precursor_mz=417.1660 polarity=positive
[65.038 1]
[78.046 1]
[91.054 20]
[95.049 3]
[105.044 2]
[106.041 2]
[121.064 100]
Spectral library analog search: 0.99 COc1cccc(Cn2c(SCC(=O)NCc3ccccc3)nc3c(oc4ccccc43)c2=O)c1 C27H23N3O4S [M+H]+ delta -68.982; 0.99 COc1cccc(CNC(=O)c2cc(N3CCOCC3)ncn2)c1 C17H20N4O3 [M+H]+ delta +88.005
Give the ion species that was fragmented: [M+H]+
Mass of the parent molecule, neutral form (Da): 416.1584
Possible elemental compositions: C18H24F3N4O2P (-0.4 ppm), C21H24N2O7 (+0.9 ppm), C13H25F5N2O7 (+1.3 ppm), C17H28F4N2OS2 (+1.9 ppm); 78 CHNOPSFCl formulas within 5 ppm
Give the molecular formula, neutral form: C21H24N2O7
Anyone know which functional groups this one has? amide; methoxy; carbamate; benzene ring; piperazine
Elucidated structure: CCOC(=O)N1CCN(C(=O)c2cc(=O)c(OCc3cccc(OC)c3)co2)CC1
Instrument: Orbitrap ID-X
Energy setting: merged NCE 15/20/60
